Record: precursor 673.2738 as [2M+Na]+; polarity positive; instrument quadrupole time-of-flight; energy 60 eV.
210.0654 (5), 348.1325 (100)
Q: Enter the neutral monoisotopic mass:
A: 325.1426
Q: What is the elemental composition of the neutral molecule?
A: C18H19N3O3
Q: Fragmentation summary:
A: 348.1325 C18H19N3NaO3+, 210.0654 C12H8N3O+
Q: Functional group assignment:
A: amide, pyridine, morpholine, furan, imidazole
Q: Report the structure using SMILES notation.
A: CCc1ccc(C2COCCN2C(=O)c2cn3ccccc3n2)o1
Q: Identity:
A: 3-(5-ethylfuran-2-yl)-4-{imidazo[1,2-a]pyridine-2-carbonyl}morpholine
